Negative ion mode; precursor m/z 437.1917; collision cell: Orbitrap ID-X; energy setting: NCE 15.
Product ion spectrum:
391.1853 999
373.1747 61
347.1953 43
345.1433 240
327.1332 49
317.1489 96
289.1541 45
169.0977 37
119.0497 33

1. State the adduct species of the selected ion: [M+HCOO]-
2. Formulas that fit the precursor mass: C20H28N2O6 (-3.2 ppm), C19H34FO3PS (-3.9 ppm), C14H26F2N8OS (+4.2 ppm); 45 CHNOPSFCl formulas within 5 ppm
3. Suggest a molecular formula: C20H28N2O6
4. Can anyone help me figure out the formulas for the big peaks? 391.1853 C20H27N2O6-, 373.1747 C20H25N2O5-, 345.1433 C18H21N2O5-, 327.1332 C18H19N2O4-, 317.1489 C17H21N2O4-
5. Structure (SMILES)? CCOC(=O)C1OC1C(=O)NC(CC(C)C)C(=O)NCCc1ccc(O)cc1
6. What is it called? JPM-OEt
